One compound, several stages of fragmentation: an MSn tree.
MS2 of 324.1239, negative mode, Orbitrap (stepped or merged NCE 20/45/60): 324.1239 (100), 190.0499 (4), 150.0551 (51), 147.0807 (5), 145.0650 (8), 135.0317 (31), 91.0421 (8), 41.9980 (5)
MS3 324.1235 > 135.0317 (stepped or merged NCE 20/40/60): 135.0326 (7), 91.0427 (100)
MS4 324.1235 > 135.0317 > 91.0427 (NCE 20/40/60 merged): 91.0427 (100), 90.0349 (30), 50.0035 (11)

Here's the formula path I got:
C19H18NO4- -(C12H13O2)-> C7H5NO2- -(CO2)-> C6H5N-
ADDUCT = [M-H]-
FORMULA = C19H19NO4
CLASS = Benzenoids / Benzene and substituted derivatives
SMILES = COC(=O)c1ccc(NC(=O)CCc2ccc3c(c2)CCO3)cc1
